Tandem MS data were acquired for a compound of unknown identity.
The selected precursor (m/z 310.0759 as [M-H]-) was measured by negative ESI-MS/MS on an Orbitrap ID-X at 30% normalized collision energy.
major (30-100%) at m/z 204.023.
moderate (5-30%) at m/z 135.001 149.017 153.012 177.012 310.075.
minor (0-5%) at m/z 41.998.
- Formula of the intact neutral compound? C15H13N5OS
- Enter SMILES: O=C(NC1CN(c2ccccn2)C1)c1ccc2nsnc2c1
